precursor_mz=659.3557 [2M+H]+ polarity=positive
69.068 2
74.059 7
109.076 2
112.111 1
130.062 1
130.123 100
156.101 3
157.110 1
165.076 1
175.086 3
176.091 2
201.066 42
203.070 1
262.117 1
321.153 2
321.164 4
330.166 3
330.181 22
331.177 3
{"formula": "C18H23N3O3", "fragments": "330.181 C18H24N3O3+; 201.066 C11H9N2O2+; 156.101 C8H14NO2+; 130.123 C7H16NO+; 74.059 C3H8NO+", "smiles": "CCCC1CN(C(=O)NCc2cc(=O)[nH]c3ccccc23)CCO1", "instrument": "Bruker timsTOF Pro 2", "collision_energy": "60 eV", "ccs": "254.8"}
